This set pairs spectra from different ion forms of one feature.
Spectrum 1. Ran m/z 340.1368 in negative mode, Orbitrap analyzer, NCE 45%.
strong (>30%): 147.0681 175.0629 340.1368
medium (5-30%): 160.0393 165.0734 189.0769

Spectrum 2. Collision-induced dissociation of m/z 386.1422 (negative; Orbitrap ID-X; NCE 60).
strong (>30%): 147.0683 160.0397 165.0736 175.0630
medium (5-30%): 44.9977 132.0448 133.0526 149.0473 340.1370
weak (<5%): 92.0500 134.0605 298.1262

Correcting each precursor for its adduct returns 341.1441 from 340.1368 as [M-H]-; 341.1440 from 386.1422 as [M+HCOO]-.
Q: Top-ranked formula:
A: C20H23NO2S
Q: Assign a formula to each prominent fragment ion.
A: from the [M-H]- precursor, 175.0629 C10H9NO2-, 165.0734 C10H13S-, 160.0393 C9H6NO2-, 147.0681 C9H9NO-
Q: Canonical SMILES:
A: C(Sc1ccc(C(C)(C)C)cc1)C(=O)c1ccc(NC(C)=O)cc1
